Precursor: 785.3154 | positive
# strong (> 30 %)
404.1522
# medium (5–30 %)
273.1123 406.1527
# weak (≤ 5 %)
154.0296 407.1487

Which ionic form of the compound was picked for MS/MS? [2M+Na]+. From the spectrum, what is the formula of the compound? C20H23N5OS. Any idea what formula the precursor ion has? C40H46N10NaO2S2+. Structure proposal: Cc1ccc(-n2c(SCC(=O)NC(C)C)nnc2-c2cccnc2)c(C)c1. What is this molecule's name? 2-{[4-(2,4-dimethylphenyl)-5-(pyridin-3-yl)-4H-1,2,4-triazol-3-yl]sulfanyl}-N-(propan-2-yl)acetamide. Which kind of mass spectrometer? Bruker timsTOF Pro 2. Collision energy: 60 eV. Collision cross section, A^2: 280.1.
